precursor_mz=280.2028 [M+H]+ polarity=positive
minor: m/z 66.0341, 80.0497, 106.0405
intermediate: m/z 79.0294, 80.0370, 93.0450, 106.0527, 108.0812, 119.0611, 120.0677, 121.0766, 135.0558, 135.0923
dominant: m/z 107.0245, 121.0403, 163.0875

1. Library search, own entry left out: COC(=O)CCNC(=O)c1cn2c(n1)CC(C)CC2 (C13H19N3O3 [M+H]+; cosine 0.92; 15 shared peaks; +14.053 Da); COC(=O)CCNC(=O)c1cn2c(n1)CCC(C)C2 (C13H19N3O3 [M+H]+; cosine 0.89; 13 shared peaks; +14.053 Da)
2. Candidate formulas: C12H26FN3O3 (-1.1 ppm), C15H25N3O2 (+3.0 ppm), C8H22FN9O (+8.6 ppm); 9 CHNOPSFCl formulas within 10 ppm
3. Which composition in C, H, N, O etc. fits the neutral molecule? C15H25N3O2
4. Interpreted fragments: 163.0875 C9H11N2O+; 135.0558 C7H7N2O+; 121.0766 C7H9N2+; 121.0403 C6H5N2O+; 107.0245 C5H3N2O+; 93.0450 C5H5N2+; 80.0370 C4H4N2+; 79.0294 C4H3N2+
5. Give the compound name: N-(1-hydroxy-4-methylpentan-3-yl)-6-methyl-5H,6H,7H,8H-imidazo[1,2-a]pyridine-2-carboxamide
6. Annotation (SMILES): CC1CCc2nc(C(=O)NC(CCO)C(C)C)cn2C1
7. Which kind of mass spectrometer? Bruker timsTOF Pro 2
8. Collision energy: 60 eV
9. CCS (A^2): 172.0
